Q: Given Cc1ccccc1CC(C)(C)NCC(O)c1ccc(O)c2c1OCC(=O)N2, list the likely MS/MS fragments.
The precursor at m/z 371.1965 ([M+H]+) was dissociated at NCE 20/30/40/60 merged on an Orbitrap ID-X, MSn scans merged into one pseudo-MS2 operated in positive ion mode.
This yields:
**Strong, above 30% of base peak** 105.070 / 134.060 / 162.055 / 190.050 / 207.077
**Medium, 5-30%** 51.023 / 65.039 / 79.054 / 95.049 / 106.065 / 132.045 / 133.029
